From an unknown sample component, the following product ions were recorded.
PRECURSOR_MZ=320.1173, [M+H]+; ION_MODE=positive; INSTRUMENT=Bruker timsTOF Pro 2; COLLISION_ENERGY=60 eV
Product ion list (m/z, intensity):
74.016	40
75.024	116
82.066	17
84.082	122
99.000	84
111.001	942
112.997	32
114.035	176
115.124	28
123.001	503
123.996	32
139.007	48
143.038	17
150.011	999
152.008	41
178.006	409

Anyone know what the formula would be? C16H18ClN3O2. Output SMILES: CNCC1CCN(C(=O)c2conc2-c2ccc(Cl)cc2)C1.
